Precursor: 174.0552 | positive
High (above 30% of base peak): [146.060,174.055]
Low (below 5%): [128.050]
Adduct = [M+H]+
Candidate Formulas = C10H7NO2 (+1.4 ppm), C5H10F3NS (-3.9 ppm)
Formula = C10H7NO2
Rdbe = 8
Class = Quinoline carboxylic acids
Smiles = c12ccccc1ccc(C(=O)O)n2
Name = Quinoline-2-carboxylic acid
Instrument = Orbitrap ID-X
Collision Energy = 20% (normalized)
